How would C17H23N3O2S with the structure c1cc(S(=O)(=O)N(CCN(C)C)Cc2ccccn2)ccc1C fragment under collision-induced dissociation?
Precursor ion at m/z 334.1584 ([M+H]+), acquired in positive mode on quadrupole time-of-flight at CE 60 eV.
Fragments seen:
strong (>30%): 133.0765 [C8H9N2+] 92.0500 [C6H6N+]
medium (5-30%): 106.0656 [C7H8N+] 119.0607 [C7H7N2+] 121.0766 [C7H9N2+] 72.0812 [C4H10N+] 79.0419 [C5H5N+] 91.0552 [C7H7+] 78.0343 [C5H4N+]
weak (<5%): 116.0496 [C8H6N+] 118.0535 [C7H6N2+] 86.0839 [C4H10N2+] 105.0449 [C6H5N2+]
CCS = 173.3
